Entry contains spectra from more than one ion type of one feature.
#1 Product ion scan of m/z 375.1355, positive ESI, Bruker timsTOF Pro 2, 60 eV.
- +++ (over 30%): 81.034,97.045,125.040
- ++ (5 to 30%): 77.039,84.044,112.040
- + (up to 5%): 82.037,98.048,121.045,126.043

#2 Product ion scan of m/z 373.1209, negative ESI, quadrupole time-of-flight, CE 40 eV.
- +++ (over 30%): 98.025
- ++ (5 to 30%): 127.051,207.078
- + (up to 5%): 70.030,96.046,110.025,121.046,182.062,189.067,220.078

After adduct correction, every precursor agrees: 374.1282 from 375.1355 as [M+H]+; 374.1282 from 373.1209 as [M-H]-.
Q: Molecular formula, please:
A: C19H19FN2O5
Q: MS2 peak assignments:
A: from the [M+H]+ precursor, 112.040 C5H6NO2+, 97.045 C6H6F+, 84.044 C4H6NO+, 81.034 C5H5O+, 77.039 C6H5+
Q: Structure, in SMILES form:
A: O=C(O)CC(NC(=O)C1CC(=O)N(Cc2ccco2)C1)c1ccc(F)cc1
